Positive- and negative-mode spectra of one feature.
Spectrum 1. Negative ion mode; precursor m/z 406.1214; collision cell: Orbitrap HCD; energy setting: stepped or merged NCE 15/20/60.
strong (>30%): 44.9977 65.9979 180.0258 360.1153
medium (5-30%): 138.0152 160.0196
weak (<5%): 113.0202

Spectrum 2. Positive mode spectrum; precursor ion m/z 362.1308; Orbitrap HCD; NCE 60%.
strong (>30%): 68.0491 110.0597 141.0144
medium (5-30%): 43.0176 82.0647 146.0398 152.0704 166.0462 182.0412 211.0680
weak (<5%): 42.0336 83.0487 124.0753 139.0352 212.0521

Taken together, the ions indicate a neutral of 361.1232 from 406.1214 as [M+HCOO]-, 361.1235 from 362.1308 as [M+H]+.
Formula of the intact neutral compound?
C18H17F2N3O3
Assign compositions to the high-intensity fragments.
from the [M+HCOO]- precursor, 360.1153 C18H16F2N3O3-; 65.9979 C3NO-
Give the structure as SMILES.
Cc1noc(C)c1CCC(=O)NCc1cc(-c2ccc(F)cc2F)on1
